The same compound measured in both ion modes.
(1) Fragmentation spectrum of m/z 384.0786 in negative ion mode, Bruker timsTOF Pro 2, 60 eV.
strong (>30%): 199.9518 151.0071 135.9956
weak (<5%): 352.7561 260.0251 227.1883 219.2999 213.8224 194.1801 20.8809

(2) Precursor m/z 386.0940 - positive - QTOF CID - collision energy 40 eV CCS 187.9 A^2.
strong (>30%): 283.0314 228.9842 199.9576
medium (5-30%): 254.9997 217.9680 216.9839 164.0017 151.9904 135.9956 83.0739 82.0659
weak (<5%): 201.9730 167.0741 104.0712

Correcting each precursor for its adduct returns 385.0859 from 384.0786 as [M-H]-; 385.0867 from 386.0940 as [M+H]+.
Q: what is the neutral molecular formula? C16H20ClN3O4S
Which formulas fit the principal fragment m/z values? from the [M-H]- precursor, 135.9956 C7H3ClN-
Suggested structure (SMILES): CCN(CC(=O)O)C1CCN(S(=O)(=O)c2ccc(Cl)cc2C#N)CC1
What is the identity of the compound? 2-{[1-(4-chloro-2-cyanobenzenesulfonyl)piperidin-4-yl](ethyl)amino}acetic acid
